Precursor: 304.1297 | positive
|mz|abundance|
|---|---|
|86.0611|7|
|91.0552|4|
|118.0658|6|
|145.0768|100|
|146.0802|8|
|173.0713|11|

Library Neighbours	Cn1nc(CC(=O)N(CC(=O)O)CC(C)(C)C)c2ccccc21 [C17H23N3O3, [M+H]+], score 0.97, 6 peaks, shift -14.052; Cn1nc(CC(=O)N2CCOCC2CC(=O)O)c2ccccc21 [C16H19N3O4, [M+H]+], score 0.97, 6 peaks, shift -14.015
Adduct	[M+H]+
Formula	C15H17N3O4
Fragments	173.0713 C10H9N2O+, 145.0768 C9H9N2+, 86.0611 C4H8NO+
Smiles	Cn1nc(CC(=O)N2CCOCC2C(=O)O)c2ccccc21
Instrument	Bruker timsTOF Pro 2
Collision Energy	40 eV
Ccs	169.5
